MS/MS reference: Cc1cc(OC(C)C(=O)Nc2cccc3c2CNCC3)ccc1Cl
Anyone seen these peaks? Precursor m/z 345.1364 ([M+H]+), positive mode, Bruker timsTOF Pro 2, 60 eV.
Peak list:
abundant [over 30%]: 132.0813 [C9H10N+]. less abundant [5 to 30%]: 105.0700 [C8H9+],115.0547 [C9H7+],117.0575 [C8H7N+],118.0649 [C8H8N+],119.0728 [C8H9N+],120.0810 [C8H10N+],125.0156 [C7H6Cl+],130.0654 [C9H8N+],131.0731 [C9H9N+],143.0731 [C10H9N+],146.0969 [C10H12N+],147.0923 [C9H11N2+],158.0947,160.0756 [C10H10NO+],203.1176 [C12H15N2O+].
CCS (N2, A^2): 188.1
